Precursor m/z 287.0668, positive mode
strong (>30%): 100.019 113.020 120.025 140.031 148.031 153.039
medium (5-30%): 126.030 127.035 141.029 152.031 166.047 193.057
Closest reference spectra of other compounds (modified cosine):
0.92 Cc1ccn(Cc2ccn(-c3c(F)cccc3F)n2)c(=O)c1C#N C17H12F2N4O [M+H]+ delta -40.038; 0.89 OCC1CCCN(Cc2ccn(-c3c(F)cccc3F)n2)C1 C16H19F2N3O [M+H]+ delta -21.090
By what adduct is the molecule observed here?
[M+H]+
Calc. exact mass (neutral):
286.0588
Formulas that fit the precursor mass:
C15H14N2S2 (-1.1 ppm), C12H12F2N2O2S (+2.7 ppm), C13H15ClO5 (-4.5 ppm), C9H11ClN6O3 (+4.9 ppm), C8H15ClN2O7 (+9.6 ppm); 46 CHNOPSFCl formulas within 10 ppm
From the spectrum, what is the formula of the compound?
C12H12F2N2O2S
Annotate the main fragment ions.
193.057 C10H7F2N2+, 113.020 C6H3F2+
Elucidated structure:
CCS(=O)(=O)Cc1ccn(-c2c(F)cccc2F)n1
Instrument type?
Bruker timsTOF Pro 2
Which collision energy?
60 eV
CCS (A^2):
157.0
